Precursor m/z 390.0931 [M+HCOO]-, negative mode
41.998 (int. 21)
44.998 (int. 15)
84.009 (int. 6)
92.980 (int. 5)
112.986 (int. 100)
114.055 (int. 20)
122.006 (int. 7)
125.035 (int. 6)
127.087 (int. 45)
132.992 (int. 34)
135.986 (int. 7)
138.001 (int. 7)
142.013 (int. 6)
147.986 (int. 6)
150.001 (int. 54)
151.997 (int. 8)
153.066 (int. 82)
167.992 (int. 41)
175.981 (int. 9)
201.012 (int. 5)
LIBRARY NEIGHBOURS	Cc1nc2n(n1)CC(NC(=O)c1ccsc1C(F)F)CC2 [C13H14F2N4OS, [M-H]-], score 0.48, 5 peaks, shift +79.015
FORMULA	C14H17F2N3O3S
PRECURSOR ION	C15H18F2N3O5S-
FRAGMENTS	153.066 C7H9N2O2-; 127.087 C6H11N2O-; 112.986 C5H2FS-
SMILES	CNC(=O)C1CCCN1C(=O)CNC(=O)c1ccsc1C(F)F
INSTRUMENT	Orbitrap ID-X
COLLISION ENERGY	NCE 60
